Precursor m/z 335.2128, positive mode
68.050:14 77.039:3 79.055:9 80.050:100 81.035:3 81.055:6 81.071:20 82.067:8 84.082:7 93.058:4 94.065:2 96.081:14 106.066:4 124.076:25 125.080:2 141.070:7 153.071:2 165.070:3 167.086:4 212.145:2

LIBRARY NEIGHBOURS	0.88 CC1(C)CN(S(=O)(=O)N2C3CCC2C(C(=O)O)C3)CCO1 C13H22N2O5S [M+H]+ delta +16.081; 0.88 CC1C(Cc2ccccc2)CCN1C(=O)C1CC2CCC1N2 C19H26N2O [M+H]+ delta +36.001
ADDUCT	[M+H]+
FORMULA	C22H26N2O
PRECURSOR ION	C22H27N2O+
GROUPS	amide, secondary amine, benzene ring, piperidine, pyrrolidine
SMILES	O=C(C1CC2CCC1N2)N1CCC(c2cccc3ccccc23)CC1
INSTRUMENT	Bruker timsTOF Pro 2
COLLISION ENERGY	60 eV
CCS	193.1
